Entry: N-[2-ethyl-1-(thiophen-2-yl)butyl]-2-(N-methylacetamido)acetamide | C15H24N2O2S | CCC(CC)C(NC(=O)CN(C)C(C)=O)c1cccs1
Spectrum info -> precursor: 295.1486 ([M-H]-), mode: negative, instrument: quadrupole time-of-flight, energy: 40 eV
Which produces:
{"peaks": [[180.046, 66], [169.136, 136, "C9H17N2O-"], [148.081, 30], [82.995, 1000, "C4H3S-"]]}
CCS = 194.9
